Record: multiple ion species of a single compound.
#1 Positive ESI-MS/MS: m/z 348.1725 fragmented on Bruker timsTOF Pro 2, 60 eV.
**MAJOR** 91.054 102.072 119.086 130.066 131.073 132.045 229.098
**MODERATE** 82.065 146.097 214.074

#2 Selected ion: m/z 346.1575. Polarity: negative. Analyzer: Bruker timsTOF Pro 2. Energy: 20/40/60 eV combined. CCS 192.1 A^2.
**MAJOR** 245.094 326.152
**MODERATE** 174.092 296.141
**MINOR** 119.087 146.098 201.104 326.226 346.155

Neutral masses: 347.1652 from 348.1725 as [M+H]+; 347.1648 from 346.1575 as [M-H]-.
1. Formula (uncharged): C18H22FN3O3
2. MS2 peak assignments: from the [M+H]+ precursor, 132.045 C5H7FNO2+; 119.086 C9H11+; 102.072 C5H9FN+; 91.054 C7H7+; 82.065 C5H8N+
3. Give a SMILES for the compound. c1ccc(C(C)C)cc1-n1cc(O)c(C(=O)N2CC(F)CC2CO)n1
